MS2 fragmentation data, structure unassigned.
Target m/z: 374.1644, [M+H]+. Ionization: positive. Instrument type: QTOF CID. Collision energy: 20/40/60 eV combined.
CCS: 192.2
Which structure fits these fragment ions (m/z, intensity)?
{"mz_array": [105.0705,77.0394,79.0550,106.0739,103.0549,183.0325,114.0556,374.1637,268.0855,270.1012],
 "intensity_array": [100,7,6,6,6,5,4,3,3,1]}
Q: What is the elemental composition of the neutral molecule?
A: C20H24ClN3O2
Q: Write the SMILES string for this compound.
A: CCN(Cc1ccccc1C)c1ncc(C(=O)N2CCOCC2)cc1Cl
